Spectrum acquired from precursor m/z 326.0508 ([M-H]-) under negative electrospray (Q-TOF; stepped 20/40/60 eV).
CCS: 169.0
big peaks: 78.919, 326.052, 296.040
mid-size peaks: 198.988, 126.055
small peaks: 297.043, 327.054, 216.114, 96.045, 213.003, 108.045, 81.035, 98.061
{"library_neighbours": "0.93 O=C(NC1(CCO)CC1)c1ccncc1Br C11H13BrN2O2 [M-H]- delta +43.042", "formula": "C13H18BrN3O2", "diagnostic_ions": "78.919 = bromide", "smiles": "Brc1cnc(C(C)C)nc1C(=O)NC1(CCO)CC1"}
